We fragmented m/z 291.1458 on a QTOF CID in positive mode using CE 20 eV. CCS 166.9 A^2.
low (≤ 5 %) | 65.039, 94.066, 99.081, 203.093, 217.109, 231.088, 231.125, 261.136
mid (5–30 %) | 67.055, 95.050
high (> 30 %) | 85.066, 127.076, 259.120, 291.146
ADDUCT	[M+H]+
FORMULA	C14H18N4O3
PRECURSOR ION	C14H19N4O3+
FRAGMENTS	259.120 C13H15N4O2+; 85.066 C5H9O+; 67.055 C5H7+
NAME	2-ethoxy-5-{5-[1-(2-methoxyethyl)cyclopropyl]-1,2,4-oxadiazol-3-yl}pyrazine
SMILES	CCOc1cnc(-c2noc(C3(CCOC)CC3)n2)cn1
